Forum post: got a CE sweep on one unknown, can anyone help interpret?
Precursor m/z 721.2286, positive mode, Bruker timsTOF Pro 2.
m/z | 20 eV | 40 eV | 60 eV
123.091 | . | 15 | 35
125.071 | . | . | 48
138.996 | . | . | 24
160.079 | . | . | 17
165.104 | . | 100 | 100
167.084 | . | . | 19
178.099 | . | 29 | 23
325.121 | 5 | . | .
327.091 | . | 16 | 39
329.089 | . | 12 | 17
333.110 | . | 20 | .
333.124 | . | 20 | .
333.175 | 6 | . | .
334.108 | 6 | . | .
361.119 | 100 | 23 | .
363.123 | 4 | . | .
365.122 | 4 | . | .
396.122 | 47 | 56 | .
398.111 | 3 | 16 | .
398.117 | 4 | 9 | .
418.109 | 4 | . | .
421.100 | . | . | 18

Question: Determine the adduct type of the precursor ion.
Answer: [2M+H]+
Question: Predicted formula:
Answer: C16H17ClN6O2
Question: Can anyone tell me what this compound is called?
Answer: 9-{2-[5-(4-chlorophenyl)-2H-1,2,3,4-tetrazol-2-yl]acetyl}-3,9-diazabicyclo[4.2.1]nonan-4-one
Question: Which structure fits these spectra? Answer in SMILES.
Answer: O=C1CC2CCC(CN1)N2C(=O)Cn1nnc(-c2ccc(Cl)cc2)n1
